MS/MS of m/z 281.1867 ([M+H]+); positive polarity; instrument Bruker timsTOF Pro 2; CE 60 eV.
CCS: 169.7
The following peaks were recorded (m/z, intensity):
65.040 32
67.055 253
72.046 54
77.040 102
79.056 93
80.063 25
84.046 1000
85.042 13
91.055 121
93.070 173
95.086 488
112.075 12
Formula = C15H24N2O3
Smiles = COCCN(CC1CC=CCC1)C(=O)C1CCC(=O)N1
